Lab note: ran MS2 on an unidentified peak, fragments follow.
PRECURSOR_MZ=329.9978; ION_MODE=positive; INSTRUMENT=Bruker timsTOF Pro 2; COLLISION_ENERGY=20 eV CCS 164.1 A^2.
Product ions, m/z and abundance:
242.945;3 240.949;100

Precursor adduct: [M+H]+. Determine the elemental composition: C12H12BrNO5. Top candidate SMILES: CC(NC(=O)c1cc(Br)c2c(c1)OCCO2)C(=O)O.
